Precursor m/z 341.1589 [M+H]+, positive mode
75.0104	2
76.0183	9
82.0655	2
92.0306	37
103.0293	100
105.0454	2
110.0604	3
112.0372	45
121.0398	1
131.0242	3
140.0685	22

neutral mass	340.1511
candidate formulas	C16H19F3N4O (+1.6 ppm), C15H30Cl2N2S (+2.8 ppm), C19H18F2N4 (+4.9 ppm), C15H29FO3S2 (-7.6 ppm); 50 CHNOPSFCl formulas within 10 ppm
formula	C16H19F3N4O
fragments	112.0372 C3H5F3N+, 103.0293 C6H3N2+, 92.0306 C3H4F2N+
groups	amide, tertiary amine, nitrile, pyridine, pyrrolidine, trifluoromethyl
smiles	CCN(CC1CCN(C(=O)c2ccc(C#N)cn2)C1)CC(F)(F)F
instrument	Bruker timsTOF Pro 2
collision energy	60 eV
ccs	174.2
